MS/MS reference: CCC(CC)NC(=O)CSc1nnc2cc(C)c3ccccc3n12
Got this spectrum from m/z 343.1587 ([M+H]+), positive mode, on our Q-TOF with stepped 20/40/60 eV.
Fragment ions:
256.0542 -- 1.00
142.0660 -- 0.70
214.0439 -- 0.46
343.1590 -- 0.26
228.0590 -- 0.12
115.0548 -- 0.11
157.0767 -- 0.06
184.0874 -- 0.06
258.0517 -- 0.05
216.0458 -- 0.04
116.0519 -- 0.04
140.0503 -- 0.04
200.0436 -- 0.02
255.0700 -- 0.02
186.0375 -- 0.02
90.0014 -- 0.02
CCS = 185.3
